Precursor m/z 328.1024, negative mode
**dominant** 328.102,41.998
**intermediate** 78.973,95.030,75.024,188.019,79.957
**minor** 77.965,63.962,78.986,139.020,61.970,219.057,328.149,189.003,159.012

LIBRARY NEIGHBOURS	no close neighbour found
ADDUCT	[M-H]-
NEUTRAL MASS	329.1097
FORMULA	C15H20FNO4S
DIAGNOSTIC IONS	41.998 = cyanate
RDBE	6
GROUPS	amide; sulfonamide; benzene ring; aryl fluoride
SMILES	S(=O)(=O)(Cc1cccc(F)c1)NC(=O)CCC1CCCOC1
INSTRUMENT	Orbitrap ID-X, MSn scans merged into one pseudo-MS2
COLLISION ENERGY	merged NCE 20/40/45/60
